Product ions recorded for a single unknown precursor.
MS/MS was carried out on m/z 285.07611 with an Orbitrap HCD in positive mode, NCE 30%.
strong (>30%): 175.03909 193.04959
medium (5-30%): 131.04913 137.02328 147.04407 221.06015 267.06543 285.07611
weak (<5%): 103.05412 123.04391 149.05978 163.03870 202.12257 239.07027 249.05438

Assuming [M+H]+, what neutral mass results? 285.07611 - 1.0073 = 284.0688 Da.
20 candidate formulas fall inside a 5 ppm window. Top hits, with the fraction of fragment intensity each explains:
C7H14FN4O5P +0.9 ppm, 91%
C16H12O5 +1.3 ppm, 99%
C14H14F2O2S +2.0 ppm, 96%
Parsimony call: C16H12O5 (+1.3 ppm, RDBE 11) beats C14H14F2O2S, which covers the fragments equally but needs more heteroatom kinds.
Going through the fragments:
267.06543 C16H11O4+, loss of water (H2O)
239.07027 C15H11O3+, loss of CH2O2
221.06015 C15H9O2+, loss of CH4O3
193.04959 C10H9O4+, loss of C6H4O
175.03909 C10H7O3+, loss of C6H6O2
149.05978 C9H9O2+, loss of C7H4O3
147.04407 C9H7O2+, loss of C7H6O3; coumaroyl acylium
137.02328 C7H5O3+, loss of C9H8O2
131.04913 C9H7O+, loss of C7H6O4
Here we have Sappanone a, C16H12O5, whose SMILES is O=C1C(=Cc2ccc(O)c(O)c2)COc2cc(O)ccc21.
